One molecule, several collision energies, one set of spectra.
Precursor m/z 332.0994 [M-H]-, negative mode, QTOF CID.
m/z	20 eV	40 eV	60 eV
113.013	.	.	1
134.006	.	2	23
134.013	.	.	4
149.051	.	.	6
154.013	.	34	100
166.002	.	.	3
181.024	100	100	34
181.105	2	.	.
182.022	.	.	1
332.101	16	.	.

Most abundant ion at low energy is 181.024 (C8H6FN2S-); at high energy it is 154.013 (C7H5FNS-).
1. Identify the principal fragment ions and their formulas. 181.024 C8H6FN2S-, 154.013 C7H5FNS-, 134.006 C7H4NS-
2. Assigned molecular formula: C15H16FN5OS
3. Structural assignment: Cc1cc2sc(NC(=O)NCCc3ccn(C)n3)nc2cc1F
